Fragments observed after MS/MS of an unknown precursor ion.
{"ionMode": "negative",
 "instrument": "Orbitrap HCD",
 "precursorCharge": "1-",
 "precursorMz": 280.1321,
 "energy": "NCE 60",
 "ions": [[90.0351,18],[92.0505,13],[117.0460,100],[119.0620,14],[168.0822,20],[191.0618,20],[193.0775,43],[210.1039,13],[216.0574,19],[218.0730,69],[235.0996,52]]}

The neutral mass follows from [M-H]- as 280.1321 + 1.0073 = 281.1394 Da.
10 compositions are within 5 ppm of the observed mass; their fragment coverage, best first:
C14H15N7 +1.7 ppm, 95%
C11H16FN7O -2.3 ppm, 95%
C13H19F4NO -3.2 ppm, 38%
C13H20ClN5 -4.8 ppm, 38%
Parsimony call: C14H15N7 (+1.7 ppm, RDBE 11) beats C11H16FN7O, which covers the fragments equally but needs more heteroatom kinds.
Annotated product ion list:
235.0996 C14H11N4-, loss of H3N3
119.0620 C7H7N2-, loss of C7H7N5
117.0460 C7H5N2-, loss of C7H9N5
92.0505 C6H6N-, loss of C8H8N6
90.0351 C6H4N-, loss of C8H10N6
These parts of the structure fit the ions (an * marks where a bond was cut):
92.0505 *Nc1ccc(*)cc1
90.0351 *Nc1ccc(*)cc1
Solution: Diminazene (C14H15N7), SMILES N=C(N)c1ccc(N=NNc2ccc(C(=N)N)cc2)cc1.
Compound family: Benzenoids > Benzene and substituted derivatives > Phenylhydrazines
